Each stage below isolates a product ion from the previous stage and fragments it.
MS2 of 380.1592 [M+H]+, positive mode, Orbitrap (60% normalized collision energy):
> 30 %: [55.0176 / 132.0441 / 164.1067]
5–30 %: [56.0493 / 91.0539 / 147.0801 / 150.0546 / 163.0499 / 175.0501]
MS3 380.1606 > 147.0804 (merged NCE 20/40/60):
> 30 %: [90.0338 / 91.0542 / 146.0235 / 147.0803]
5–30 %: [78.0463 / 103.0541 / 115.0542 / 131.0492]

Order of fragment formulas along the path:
C21H22N3O4+ -(C11H11N3O3)-> C10H11O+
- What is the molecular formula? C21H21N3O4
- Structure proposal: COc1cccc(C2(NC(=O)CCn3c(=O)[nH]c(=O)c4ccccc43)CC2)c1
